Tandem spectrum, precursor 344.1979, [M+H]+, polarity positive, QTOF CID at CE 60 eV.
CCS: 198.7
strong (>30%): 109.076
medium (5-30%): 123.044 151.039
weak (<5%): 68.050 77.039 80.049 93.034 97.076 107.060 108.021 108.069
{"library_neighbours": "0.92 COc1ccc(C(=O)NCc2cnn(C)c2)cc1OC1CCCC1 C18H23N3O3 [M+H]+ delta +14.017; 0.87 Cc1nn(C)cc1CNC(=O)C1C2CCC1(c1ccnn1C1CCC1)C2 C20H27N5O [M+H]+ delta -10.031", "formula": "C19H25N3O3", "precursor_ion": "C19H26N3O3+", "groups": "amide; methoxy; benzene ring; pyrazole", "smiles": "COc1ccc(C(=O)NCc2cnn(C)c2C)cc1OC1CCCC1", "name": "3-(cyclopentyloxy)-N-[(1,5-dimethyl-1H-pyrazol-4-yl)methyl]-4-methoxybenzamide"}
